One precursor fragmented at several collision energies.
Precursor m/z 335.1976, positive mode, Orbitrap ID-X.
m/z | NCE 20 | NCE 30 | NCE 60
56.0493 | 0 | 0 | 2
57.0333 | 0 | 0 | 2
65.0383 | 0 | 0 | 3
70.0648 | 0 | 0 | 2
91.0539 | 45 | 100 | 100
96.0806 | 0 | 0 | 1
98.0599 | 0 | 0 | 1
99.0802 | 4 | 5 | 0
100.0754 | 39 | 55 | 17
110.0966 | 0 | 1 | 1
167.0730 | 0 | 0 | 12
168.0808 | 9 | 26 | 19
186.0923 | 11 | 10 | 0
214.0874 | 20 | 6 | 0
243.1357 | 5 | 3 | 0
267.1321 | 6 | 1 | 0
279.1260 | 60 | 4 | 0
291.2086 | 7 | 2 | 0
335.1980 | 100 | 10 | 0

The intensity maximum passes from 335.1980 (C18H27N2O4+) at low energy to 91.0539 (C7H7+) at high energy.
adduct: [M+H]+
fragments: 214.0874 C13H12NO2+; 186.0923 C12H12NO+; 168.0808 C12H10N+; 167.0730 C12H9N+; 100.0754 C5H10NO+; 91.0539 C7H7+
formula: C18H26N2O4
smiles: C1CCC(O)(CN2CCOCC2)CN1C(=O)OCc1ccccc1
